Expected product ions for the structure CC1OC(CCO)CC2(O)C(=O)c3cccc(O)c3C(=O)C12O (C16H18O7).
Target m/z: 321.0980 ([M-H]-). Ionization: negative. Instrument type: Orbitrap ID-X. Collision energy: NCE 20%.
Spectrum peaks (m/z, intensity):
| m/z | Relative intensity | Annotation |
| :--- | :--- | :--- |
| 229.0500 | 100 | C13H9O4- |
| 321.0964 | 88 | C16H17O7- |
| 247.0604 | 79 | C13H11O5- |
| 219.0659 | 41 | C12H11O4- |
| 201.0554 | 39 | C12H9O3- |
| 205.0503 | 29 | C11H9O4- |
| 204.0425 | 26 | C11H8O4- |
| 187.0400 | 24 | C11H7O3- |
| 259.0602 | 22 | C14H11O5- |
| 203.0711 | 17 | C12H11O3- |
| 163.0038 | 15 | C8H3O4- |
| 173.0244 | 14 | C10H5O3- |
